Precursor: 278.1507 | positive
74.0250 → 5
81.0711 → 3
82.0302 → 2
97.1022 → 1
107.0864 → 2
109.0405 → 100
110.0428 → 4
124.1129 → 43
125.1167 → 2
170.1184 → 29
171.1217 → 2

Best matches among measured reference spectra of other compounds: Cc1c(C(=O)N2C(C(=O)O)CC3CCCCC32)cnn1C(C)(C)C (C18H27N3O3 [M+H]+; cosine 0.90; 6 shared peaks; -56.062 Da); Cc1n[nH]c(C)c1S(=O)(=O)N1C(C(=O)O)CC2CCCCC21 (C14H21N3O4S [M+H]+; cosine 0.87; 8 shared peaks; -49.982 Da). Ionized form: [M+H]+. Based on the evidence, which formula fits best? C14H19N3O3. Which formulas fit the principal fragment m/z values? 170.1184 C9H16NO2+, 124.1129 C8H14N+, 109.0405 C5H5N2O+. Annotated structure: Cc1[nH]ncc1C(=O)N1C(C(=O)O)CC2CCCCC21. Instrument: Bruker timsTOF Pro 2. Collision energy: 40 eV. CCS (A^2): 163.0.
